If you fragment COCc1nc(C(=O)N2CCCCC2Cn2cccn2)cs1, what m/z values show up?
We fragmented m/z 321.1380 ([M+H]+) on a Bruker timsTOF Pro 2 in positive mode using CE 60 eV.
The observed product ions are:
m/z (Th): 96.9981 98.0059 123.0013 124.9933 126.0005 150.0916 156.0119 158.0090 222.0821 253.1012
Height: 34 111 21 42 35 48 1000 65 82 43
Collision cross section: 173.4
